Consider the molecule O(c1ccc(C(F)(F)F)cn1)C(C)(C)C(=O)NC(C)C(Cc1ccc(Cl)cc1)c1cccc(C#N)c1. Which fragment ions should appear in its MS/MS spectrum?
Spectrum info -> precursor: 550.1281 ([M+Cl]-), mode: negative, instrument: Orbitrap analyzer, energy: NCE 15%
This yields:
strong (>30%): 550.126
medium (5-30%): 162.016 514.149 [C27H24ClF3N3O2-]
weak (<5%): 428.114
